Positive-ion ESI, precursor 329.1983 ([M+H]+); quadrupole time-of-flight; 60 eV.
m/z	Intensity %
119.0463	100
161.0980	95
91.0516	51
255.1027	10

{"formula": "C18H24N4O2", "smiles": "COC1CC(c2ncn[nH]2)N(Cc2cccc3c2OC(C)(C)C3)C1"}
